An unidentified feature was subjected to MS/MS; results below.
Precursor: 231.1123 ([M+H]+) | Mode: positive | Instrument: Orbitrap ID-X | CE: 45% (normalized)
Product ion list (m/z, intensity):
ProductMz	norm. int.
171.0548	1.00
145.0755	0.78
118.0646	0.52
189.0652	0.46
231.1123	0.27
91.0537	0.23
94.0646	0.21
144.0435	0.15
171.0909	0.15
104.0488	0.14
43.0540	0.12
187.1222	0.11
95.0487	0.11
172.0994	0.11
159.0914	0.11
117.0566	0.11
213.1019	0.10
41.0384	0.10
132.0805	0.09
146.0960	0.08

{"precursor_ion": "C13H15N2O2+", "fragments": "171.0548 C10H7N2O+; 94.0646 C6H8N+; 91.0537 C7H7+", "formula": "C13H14N2O2", "groups": "carboxylic acid; benzene ring; pyrazole", "smiles": "Cc1cc(C)n(Cc2ccc(C(=O)O)cc2)n1"}
